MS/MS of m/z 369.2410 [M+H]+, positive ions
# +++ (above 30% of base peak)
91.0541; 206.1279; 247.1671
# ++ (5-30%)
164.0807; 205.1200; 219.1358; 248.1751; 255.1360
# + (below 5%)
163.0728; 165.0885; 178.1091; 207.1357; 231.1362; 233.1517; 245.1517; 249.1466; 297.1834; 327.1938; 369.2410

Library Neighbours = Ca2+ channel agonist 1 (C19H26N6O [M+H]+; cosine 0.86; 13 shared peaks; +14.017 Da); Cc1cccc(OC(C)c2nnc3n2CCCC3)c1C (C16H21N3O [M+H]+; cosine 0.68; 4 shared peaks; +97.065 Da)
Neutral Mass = 368.2325
Formula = C20H28N6O
Groups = alcohol; benzene ring; imidazole; pyrimidine
Smiles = CCC(CO)Nc1nc(N(C)Cc2ccccc2)c2ncn(C(C)C)c2n1
Name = Aftin-4
Instrument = Orbitrap ID-X
Collision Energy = 45% (normalized)
